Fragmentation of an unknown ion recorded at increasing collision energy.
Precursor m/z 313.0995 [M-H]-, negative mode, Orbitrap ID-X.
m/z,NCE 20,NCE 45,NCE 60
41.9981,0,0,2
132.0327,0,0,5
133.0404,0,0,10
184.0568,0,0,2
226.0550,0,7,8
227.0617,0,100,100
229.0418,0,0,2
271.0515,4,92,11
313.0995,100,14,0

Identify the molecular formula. C17H15FN2O3. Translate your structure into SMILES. CC(C)OC(=O)c1ccc2c(c1)[nH]c(=O)n2-c1ccc(F)cc1.
